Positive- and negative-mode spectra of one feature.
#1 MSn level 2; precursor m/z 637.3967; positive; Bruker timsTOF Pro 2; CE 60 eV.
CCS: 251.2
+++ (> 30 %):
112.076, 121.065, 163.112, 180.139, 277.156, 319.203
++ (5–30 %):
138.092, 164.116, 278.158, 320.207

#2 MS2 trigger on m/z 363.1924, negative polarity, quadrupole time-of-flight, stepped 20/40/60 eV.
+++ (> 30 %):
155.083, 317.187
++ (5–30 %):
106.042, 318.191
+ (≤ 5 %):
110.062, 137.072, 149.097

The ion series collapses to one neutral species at 318.1947 from 637.3967 as [2M+H]+, 318.1942 from 363.1924 as [M+HCOO]-.
- Predicted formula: C18H26N2O3
- Label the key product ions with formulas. from the [M+HCOO]- precursor, 317.187 C18H25N2O3-, 155.083 C7H11N2O2-, 149.097 C10H13O-, 106.042 C7H6O-
- Molecular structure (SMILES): CCCOc1cccc(CCNC(=O)C2CC(C)CC(=O)N2)c1
